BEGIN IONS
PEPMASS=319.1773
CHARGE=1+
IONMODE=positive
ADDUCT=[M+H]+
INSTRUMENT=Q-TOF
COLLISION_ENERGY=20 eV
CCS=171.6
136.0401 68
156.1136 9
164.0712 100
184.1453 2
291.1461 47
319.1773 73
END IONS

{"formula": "C16H22N4O3", "smiles": "CCOc1nccc(C)c1C(=O)N1CCC2C(C1)NC(=O)N2C"}
